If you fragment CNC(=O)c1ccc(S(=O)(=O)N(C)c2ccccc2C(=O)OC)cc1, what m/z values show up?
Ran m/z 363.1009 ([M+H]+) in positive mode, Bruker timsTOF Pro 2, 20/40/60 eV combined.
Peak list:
m 5 to 30% at m/z 103.018 [C7H3O+], 132.045 [C8H6NO+], 133.053 [C8H7NO+], 134.061 [C8H8NO+].
s over 30% at m/z 104.050 [C7H6N+], 105.058 [C7H7N+], 165.079 [C9H11NO2+], 331.075 [C16H15N2O4S+].
CCS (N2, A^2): 174.9
